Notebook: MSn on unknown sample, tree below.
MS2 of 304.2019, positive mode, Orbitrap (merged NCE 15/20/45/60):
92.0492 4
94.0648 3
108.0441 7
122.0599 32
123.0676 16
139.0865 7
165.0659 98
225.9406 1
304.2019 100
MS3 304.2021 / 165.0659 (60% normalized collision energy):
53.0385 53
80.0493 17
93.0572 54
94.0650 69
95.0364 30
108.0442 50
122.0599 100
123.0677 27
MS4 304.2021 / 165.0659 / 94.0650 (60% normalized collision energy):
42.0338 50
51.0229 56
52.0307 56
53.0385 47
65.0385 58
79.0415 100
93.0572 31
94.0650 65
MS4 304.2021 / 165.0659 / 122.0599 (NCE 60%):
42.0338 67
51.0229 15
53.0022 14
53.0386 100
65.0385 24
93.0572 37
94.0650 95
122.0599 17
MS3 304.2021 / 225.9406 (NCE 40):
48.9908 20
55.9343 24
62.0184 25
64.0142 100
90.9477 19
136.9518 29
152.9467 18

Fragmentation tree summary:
C17H26N3O2+, minus C9H17N gives C8H9N2O2+, minus C2HNO2 gives C6H8N+
C17H26N3O2+, minus C9H17N gives C8H9N2O2+, minus CHNO gives C7H8NO+
1. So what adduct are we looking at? [M+H]+
2. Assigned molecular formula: C17H25N3O2
3. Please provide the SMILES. COc1ccncc1CNC(=O)NC1CC1C1CCCCC1
